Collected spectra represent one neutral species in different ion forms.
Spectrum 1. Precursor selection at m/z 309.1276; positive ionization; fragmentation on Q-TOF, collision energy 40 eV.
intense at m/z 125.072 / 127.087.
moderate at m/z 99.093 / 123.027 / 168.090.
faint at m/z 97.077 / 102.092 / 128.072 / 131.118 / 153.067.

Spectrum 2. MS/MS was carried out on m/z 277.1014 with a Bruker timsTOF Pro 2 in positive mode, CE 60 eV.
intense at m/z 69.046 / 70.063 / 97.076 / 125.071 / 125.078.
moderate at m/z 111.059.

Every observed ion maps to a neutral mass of 308.1203 from 309.1276 as [M+H]+, 308.1203 from 277.1014 as [M+H-CH3OH]+.
Q: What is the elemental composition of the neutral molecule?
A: C15H20N2O3S
Q: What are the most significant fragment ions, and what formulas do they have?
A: from the [M+H]+ precursor, 168.090 C8H12N2O2+; 127.087 C6H11N2O+; 125.072 C6H9N2O+; 123.027 C7H7S+; 99.093 C5H11N2+
Q: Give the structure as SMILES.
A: c1ccccc1SCC(=O)N1CCN(CCOC)C(=O)C1
